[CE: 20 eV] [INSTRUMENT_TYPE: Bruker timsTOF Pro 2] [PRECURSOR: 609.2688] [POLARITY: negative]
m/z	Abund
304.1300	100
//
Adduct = [2M-H]-
Formula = C15H19N3O4
Fragments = 304.1300 C15H18N3O4-
